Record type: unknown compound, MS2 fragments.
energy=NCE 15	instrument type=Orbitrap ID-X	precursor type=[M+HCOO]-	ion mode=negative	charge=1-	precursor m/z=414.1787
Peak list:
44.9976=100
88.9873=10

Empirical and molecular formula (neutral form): C19H23N5O3
Structural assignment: O=C1CC(Cn2cc(C(=O)N3CCOCC3)nn2)CN1Cc1ccccc1
